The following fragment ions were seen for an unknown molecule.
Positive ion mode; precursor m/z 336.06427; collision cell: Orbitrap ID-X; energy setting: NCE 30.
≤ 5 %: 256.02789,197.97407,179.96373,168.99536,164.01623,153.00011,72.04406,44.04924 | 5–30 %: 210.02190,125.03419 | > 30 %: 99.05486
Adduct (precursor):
[M+H]+
Q: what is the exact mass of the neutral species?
335.0576
State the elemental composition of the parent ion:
C14H14N3O5S+
Assign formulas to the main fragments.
210.02190 C9H8NO3S+; 153.00011 C7H5O2S+; 125.03419 C5H5N2O2+; 99.05486 C4H7N2O+
Assign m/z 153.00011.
C7H5O2S+
Seeing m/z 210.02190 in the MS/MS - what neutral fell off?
C5H6N2O2
What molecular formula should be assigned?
C14H13N3O5S
Rings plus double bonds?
10
Can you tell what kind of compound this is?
Organoheterocyclic compounds > Benzothiazines
Functional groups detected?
amide, sulfonamide, benzene ring
Output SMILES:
Cc1cc(NC(=O)C2=C(O)c3ccccc3S(=O)(=O)N2C)no1
Annotated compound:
isoxicam
